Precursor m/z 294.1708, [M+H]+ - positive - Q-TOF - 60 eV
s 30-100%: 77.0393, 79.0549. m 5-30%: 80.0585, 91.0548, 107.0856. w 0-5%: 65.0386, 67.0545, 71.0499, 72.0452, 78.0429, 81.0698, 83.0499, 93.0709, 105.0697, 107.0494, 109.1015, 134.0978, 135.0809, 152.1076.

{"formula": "C16H23NO4", "groups": "carboxylic acid, amide", "smiles": "O=C(O)CC1(NC(=O)C2CC3C=CC2CC3)CCOCC1"}
